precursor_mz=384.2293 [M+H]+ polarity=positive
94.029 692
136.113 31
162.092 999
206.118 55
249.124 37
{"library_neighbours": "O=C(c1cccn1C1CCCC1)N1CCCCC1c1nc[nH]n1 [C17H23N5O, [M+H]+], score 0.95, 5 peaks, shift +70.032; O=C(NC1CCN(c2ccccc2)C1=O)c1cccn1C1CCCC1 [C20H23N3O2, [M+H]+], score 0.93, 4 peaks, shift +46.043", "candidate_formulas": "C20H34NO4P (-1.4 ppm), C22H29N3O3 (+3.0 ppm), C13H34N7O2PS (-3.2 ppm), C15H34FN5OS2 (+8.2 ppm), C19H31ClFN5 (-8.3 ppm); 46 CHNOPSFCl formulas within 10 ppm", "formula": "C22H29N3O3", "name": "1-cyclopentyl-N-[1-(3,5-dimethoxyphenyl)pyrrolidin-3-yl]-1H-pyrrole-2-carboxamide", "smiles": "COc1cc(OC)cc(N2CCC(NC(=O)c3cccn3C3CCCC3)C2)c1", "instrument": "Bruker timsTOF Pro 2", "collision_energy": "40 eV", "ccs": "199.7"}
